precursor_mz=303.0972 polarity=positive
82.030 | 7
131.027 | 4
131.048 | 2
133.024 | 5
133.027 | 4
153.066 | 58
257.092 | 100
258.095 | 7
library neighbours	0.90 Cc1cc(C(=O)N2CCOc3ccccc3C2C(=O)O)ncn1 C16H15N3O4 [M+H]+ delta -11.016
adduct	[M+H]+
formula	C15H14N2O5
neutral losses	CH2O2 (formic acid (or H2O + CO)) to 257.092
smiles	Cc1cc(C(=O)N2CCOc3ccccc3C2C(=O)O)on1
name	4-(3-methyl-1,2-oxazole-5-carbonyl)-2,3,4,5-tetrahydro-1,4-benzoxazepine-5-carboxylic acid
instrument	Bruker timsTOF Pro 2
collision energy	20 eV
ccs	164.2
